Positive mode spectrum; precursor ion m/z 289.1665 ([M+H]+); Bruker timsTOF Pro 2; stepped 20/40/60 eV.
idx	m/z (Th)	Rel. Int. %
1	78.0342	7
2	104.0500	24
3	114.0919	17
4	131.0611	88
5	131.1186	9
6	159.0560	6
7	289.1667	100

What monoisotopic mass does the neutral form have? 288.1586. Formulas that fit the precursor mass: C7H22ClFN8O (+1.1 ppm), C15H20N4O2 (+2.1 ppm), C14H25ClN2O2 (-4.3 ppm), C10H21ClN8 (+5.0 ppm), C14H24O6 (+6.7 ppm); 15 CHNOPSFCl formulas within 10 ppm. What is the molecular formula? C15H20N4O2. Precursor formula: C15H21N4O2+. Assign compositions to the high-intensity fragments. 131.1186 C6H15N2O+, 131.0611 C8H7N2+, 114.0919 C6H12NO+. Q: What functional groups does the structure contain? amide, tertiary amine, pyridine, morpholine, pyrazole. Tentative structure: CN1CCOC(CNC(=O)Cc2cnn3ccccc23)C1.
